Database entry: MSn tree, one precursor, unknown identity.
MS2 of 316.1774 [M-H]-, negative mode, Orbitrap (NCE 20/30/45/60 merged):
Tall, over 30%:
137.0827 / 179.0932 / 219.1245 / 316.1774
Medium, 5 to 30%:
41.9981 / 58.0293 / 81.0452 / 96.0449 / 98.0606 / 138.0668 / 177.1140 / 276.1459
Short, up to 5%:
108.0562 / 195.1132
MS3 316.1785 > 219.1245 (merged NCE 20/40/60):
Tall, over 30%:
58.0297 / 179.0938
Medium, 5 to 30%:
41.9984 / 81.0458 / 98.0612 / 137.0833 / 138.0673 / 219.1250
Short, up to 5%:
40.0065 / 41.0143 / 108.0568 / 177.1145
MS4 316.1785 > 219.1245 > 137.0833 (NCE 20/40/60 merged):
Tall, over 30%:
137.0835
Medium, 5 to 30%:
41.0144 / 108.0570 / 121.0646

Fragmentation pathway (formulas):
C16H22N5O2- -(C5H7NO)-> C11H15N4O- -(C5H6O)-> C6H9N4-
Neutral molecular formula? C16H23N5O2. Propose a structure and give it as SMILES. O=C(CC1CCCC(=O)N1)NCc1nnc(C2CC2)n1C1CC1.
